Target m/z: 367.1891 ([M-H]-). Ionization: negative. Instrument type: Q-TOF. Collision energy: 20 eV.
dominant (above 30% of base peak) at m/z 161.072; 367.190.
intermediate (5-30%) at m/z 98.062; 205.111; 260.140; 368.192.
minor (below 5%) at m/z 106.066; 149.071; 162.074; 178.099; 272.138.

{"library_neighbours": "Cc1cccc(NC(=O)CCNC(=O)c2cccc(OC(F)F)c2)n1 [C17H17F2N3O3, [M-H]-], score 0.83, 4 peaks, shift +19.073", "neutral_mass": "368.1961", "candidate_formulas": "C19H24N6O2 (+0.8 ppm), C15H29FN2O7 (+1.3 ppm), C24H26F2O (+3.3 ppm), C20H33O2PS (+6.8 ppm); 54 CHNOPSFCl formulas within 10 ppm", "formula": "C19H24N6O2", "smiles": "c1cnc(N2CCCC(C(=O)NCCC(=O)NCc3cccnc3)C2)nc1"}
